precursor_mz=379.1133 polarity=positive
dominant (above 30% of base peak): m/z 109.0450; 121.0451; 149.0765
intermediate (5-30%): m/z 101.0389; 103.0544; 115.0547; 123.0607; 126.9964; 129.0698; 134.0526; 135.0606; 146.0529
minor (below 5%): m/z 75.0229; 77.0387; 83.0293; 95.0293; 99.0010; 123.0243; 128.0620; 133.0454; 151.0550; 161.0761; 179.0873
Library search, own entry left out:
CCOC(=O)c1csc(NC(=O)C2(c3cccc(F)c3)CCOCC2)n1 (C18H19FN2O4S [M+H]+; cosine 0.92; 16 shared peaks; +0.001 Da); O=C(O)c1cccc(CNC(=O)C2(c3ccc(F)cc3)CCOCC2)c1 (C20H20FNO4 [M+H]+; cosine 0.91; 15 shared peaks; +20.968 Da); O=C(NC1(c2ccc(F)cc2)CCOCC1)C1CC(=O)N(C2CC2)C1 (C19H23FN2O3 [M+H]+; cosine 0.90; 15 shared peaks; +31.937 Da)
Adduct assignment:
[M+H]+
Which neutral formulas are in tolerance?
C23H16F2O3 (-1.9 ppm), C18H19FN2O4S (+2.8 ppm), C19H20F2N2S2 (+6.4 ppm); 151 CHNOPSFCl formulas within 10 ppm
What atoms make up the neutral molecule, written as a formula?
C18H19FN2O4S
Can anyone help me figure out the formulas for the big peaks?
149.0765 C10H10F+, 146.0529 C10H7F+, 135.0606 C9H8F+, 126.9964 C4H3N2OS+, 123.0607 C8H8F+, 121.0451 C8H6F+, 109.0450 C7H6F+, 103.0544 C8H7+
Functional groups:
ester, amide, benzene ring, thiazole, aryl fluoride
SMILES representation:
CCOC(=O)c1csc(NC(=O)C2(c3ccc(F)cc3)CCOCC2)n1
MS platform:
Bruker timsTOF Pro 2
Which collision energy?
60 eV
Collision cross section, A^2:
190.8
